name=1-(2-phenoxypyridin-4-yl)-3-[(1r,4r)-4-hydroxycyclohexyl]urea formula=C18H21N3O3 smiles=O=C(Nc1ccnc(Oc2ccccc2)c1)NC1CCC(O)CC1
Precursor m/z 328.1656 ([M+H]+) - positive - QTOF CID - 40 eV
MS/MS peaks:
[187.087,999] C11H11N2O+
[213.066,209] C12H9N2O2+
[93.045,82] C5H5N2+
[159.092,32] C10H11N2+
[146.061,22]
Collision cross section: 187.9
